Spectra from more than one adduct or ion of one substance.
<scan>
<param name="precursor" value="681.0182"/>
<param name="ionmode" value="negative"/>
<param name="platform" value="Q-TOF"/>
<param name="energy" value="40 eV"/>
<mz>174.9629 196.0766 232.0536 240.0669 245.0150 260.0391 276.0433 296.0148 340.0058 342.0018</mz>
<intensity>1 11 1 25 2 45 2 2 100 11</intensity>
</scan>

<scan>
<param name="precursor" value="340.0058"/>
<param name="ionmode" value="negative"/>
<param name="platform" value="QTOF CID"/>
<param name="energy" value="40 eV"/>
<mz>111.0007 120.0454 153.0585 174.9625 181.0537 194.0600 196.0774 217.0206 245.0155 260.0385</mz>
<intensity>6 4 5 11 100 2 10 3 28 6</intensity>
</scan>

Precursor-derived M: 341.0127 from 681.0182 as [2M-H]-; 341.0131 from 340.0058 as [M-H]-.
Question: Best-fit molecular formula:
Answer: C14H12ClNO5S
Question: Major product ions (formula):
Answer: from the [2M-H]- precursor, 340.0058 C14H11ClNO5S-, 260.0391 C13H10NO3S-
Question: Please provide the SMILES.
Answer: CN(c1cccc(O)c1)S(=O)(=O)c1ccc(C(=O)O)cc1Cl
Question: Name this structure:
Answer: 3-chloro-4-[(3-hydroxyphenyl)(methyl)sulfamoyl]benzoic acid
